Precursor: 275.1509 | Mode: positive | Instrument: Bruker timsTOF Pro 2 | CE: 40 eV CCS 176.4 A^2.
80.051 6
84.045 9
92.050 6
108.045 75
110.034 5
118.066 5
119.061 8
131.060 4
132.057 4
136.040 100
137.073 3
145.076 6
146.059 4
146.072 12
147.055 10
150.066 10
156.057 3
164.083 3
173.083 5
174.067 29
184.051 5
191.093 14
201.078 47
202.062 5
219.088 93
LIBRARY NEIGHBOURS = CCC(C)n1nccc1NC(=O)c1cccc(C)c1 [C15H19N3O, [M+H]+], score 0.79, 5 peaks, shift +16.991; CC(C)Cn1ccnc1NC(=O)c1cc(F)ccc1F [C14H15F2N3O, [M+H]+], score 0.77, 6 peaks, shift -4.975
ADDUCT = [M+H]+
CANDIDATE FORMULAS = C9H21F3N4S (-1.0 ppm), C14H18N4O2 (+2.4 ppm), C13H22O6 (+7.2 ppm); 13 CHNOPSFCl formulas within 10 ppm
FORMULA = C14H18N4O2
NEUTRAL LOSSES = C4H8 (butene) to 219.088
RDBE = 8
SMILES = Cc1cc(C(=O)Nc2cnn(C(C)(C)C)c2)cc(O)n1
